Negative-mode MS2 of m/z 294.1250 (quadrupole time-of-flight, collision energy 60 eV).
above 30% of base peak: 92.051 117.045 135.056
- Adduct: [M-H]-
- Neutral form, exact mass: 295.1321
- Top-ranked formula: C17H17N3O2
- Elemental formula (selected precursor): C17H16N3O2-
- What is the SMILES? NC(=O)c1ccc(NC(=O)C2Cc3ccccc3CN2)cc1
- Which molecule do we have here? N-(4-carbamoylphenyl)-1,2,3,4-tetrahydroisoquinoline-3-carboxamide
